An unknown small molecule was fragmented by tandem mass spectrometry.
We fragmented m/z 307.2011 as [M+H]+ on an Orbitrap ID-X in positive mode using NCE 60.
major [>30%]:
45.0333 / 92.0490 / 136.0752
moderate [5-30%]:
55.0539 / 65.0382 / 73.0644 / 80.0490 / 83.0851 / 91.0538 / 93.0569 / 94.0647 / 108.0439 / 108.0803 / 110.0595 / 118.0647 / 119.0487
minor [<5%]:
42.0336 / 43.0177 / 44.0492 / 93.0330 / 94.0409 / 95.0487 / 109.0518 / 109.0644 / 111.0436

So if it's [M+H]+, the molecule itself is 307.2011 - 1.0073 = 306.1938 Da.
With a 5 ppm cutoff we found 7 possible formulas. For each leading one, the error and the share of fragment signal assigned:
C12H27ClN6O +1.1 ppm, 32%
C11H27N6O2P +1.7 ppm, 49%
C17H26N2O3 -1.7 ppm, 100%
C10H23FN8O2 +3.3 ppm, 49%
C10H26N8OS -3.9 ppm, 48%
Fragment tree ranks C17H26N2O3 first (-1.7 ppm, RDBE 6).
Subformula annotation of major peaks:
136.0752 C8H10NO+, loss of C9H17NO2
108.0803 C7H10N+, loss of C10H17NO3
108.0439 C6H6NO+, loss of C11H21NO2
92.0490 C6H6N+, loss of C11H21NO3
91.0538 C7H7+, loss of C10H20N2O3
73.0644 C4H9O+, loss of C13H18N2O2
45.0333 C2H5O+, loss of C15H22N2O2
Identification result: N-cyclohexyl-N'-[2-(2-ethoxyethoxy)phenyl]urea (C17H26N2O3) with SMILES CCOCCOc1ccccc1NC(=O)NC1CCCCC1.
